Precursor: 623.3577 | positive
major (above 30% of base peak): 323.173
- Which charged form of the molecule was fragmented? [2M+Na]+
- Deduce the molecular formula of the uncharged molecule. C18H24N2O2
- Formula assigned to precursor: C36H48N4NaO4+
- Rings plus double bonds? 8
- MS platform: Bruker timsTOF Pro 2
- Collision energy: stepped 20/40/60 eV
- CCS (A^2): 245.2
